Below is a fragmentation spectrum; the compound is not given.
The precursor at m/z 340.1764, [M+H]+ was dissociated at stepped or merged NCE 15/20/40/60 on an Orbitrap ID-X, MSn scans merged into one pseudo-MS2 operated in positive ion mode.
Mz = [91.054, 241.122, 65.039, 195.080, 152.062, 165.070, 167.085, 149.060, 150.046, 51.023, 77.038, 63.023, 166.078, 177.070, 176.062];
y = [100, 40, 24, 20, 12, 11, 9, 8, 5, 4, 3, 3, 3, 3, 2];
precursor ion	C18H22N5O2+
diagnostic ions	91.054 = benzyl/tropylium, 77.038 = phenyl
formula	C18H21N5O2
rdbe	11
smiles	CCOc1cc(CNc2nnnn2C)ccc1OCc1ccccc1
